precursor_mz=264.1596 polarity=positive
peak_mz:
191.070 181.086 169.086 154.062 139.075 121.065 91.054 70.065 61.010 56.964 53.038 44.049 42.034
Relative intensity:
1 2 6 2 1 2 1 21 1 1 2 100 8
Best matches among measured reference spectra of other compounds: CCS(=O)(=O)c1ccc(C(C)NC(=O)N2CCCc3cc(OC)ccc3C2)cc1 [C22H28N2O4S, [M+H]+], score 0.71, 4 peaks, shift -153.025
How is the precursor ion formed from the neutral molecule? [M+H-H2O]+
Formula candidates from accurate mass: C15H23NO4 (+0.6 ppm), C13H25F2NOS (+1.4 ppm), C10H24ClN5O2 (+3.7 ppm), C16H19N5 (-4.1 ppm); 7 CHNOPSFCl formulas within 5 ppm
So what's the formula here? C15H23NO4
Identify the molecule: 1-methyl-4-(2,4,6-trimethoxyphenyl)piperidin-3-ol
Deduced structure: COc1cc(OC)c(C2CCN(C)CC2O)c(OC)c1
Which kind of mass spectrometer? Orbitrap ID-X
Which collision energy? NCE 60
